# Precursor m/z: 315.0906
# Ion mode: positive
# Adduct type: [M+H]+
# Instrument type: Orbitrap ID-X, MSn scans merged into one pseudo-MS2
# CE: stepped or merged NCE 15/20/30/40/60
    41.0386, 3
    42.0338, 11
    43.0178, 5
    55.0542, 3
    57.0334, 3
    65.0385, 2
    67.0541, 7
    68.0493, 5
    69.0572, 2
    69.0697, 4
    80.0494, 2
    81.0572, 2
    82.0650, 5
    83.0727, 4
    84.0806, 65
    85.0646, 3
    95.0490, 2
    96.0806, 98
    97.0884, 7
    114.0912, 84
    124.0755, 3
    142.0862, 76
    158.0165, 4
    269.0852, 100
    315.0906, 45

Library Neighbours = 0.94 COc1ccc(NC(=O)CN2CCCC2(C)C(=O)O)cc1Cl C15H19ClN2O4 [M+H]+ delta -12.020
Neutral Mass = 314.0833
Formula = C14H16ClFN2O3
Fragments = 269.0852 C13H15ClFN2O+, 142.0862 C7H12NO2+, 114.0912 C6H12NO+, 97.0884 C6H11N+, 96.0806 C6H10N+, 84.0806 C5H10N+, 67.0541 C5H7+, 42.0338 C2H4N+
Smiles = CC1(C(=O)O)CCCN1CC(=O)Nc1ccc(F)cc1Cl
